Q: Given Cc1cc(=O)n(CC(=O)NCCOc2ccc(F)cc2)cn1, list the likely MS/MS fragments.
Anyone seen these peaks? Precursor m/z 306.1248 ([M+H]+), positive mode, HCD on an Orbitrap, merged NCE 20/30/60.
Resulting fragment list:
306.125,100
196.077,2
151.050,71
150.042,2
141.066,14
123.055,10
111.055,45
95.060,3
84.044,31
55.018,33
44.049,7
42.034,6
